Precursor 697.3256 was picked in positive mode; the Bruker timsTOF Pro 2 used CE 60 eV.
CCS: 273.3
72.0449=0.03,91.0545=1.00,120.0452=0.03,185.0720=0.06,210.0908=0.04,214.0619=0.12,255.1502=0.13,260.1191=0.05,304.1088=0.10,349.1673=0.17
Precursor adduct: [2M+H]+
Write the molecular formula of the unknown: C20H20N4O2
The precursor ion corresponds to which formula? C40H41N8O4+
What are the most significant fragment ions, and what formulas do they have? 349.1673 C20H21N4O2+, 304.1088 C18H14N3O2+, 214.0619 C11H8N3O2+, 185.0720 C11H9N2O+, 91.0545 C7H7+
Proposed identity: 1-benzyl-N-[4-(dimethylcarbamoyl)phenyl]-1H-pyrazole-4-carboxamide
Structure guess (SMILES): CN(C)C(=O)c1ccc(NC(=O)c2cnn(Cc3ccccc3)c2)cc1
